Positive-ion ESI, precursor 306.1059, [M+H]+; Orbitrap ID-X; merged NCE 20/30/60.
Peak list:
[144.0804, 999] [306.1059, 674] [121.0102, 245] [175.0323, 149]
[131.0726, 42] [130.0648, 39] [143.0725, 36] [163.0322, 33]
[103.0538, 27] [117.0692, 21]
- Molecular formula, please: C18H15N3S
- Best-matching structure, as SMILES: Cc1cc2ccccc2n1Cc1nnc(-c2ccccc2)s1
- Compound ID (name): 2-methyl-1-[(5-phenyl-1,3,4-thiadiazol-2-yl)methyl]-1H-indole
